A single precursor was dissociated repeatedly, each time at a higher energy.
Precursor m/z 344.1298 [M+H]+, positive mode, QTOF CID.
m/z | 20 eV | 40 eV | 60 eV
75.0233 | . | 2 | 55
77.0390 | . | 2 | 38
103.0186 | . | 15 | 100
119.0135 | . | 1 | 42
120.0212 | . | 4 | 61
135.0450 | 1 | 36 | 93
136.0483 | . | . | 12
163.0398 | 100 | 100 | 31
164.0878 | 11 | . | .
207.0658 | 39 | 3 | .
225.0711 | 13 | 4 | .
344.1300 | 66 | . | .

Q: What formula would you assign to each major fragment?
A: 225.0711 C15H10FO+, 207.0658 C11H11O4+, 164.0878 C10H11FN+, 77.0390 C6H5+, 75.0233 C6H3+
Q: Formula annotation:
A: C19H18FNO4
Q: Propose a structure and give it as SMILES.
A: COC(=O)c1ccc(C(=O)N2CCOC(c3ccccc3F)C2)cc1
